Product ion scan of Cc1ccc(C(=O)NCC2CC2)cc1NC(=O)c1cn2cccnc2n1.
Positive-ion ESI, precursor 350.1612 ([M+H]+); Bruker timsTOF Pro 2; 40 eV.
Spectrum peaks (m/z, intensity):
strong (>30%): 146.035 279.088
medium (5-30%): 118.040 120.056 160.040 196.087 223.098 233.082 251.093 261.077
weak (<5%): 208.081
Collision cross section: 188.6
